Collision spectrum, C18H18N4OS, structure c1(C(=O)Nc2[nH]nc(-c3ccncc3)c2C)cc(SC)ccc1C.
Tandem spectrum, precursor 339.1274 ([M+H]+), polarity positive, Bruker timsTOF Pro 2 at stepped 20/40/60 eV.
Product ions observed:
mass_to_charge <- c(91.055, 104.063, 121.012, 122.019, 132.069, 137.043, 146.081, 165.038, 174.091, 175.099, 339.130)
RelativeIntensity <- c(4, 3, 3, 8, 3, 34, 3, 29, 4, 10, 100)
ion <- c("C7H7+", NA, "C7H5S+", "C7H6S+", NA, "C8H9S+", NA, "C9H9OS+", NA, "C9H11N4+", "C18H19N4OS+")
